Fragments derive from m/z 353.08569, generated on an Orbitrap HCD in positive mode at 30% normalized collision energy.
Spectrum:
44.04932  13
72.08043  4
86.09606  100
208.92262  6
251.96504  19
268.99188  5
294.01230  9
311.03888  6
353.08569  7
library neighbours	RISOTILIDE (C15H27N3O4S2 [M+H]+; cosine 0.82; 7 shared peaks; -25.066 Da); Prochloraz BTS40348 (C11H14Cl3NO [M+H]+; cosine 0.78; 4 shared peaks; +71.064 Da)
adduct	[M+H]+
formula	C14H22Cl2N2O2S
fragments	251.96504 C8H8Cl2NO2S+; 86.09606 C5H12N+; 44.04932 C2H6N+
groups	secondary amine; sulfonamide; benzene ring; aryl chloride
smiles	C(C)(C)N(CCNC(C)C)S(=O)(=O)c1ccc(Cl)cc1Cl
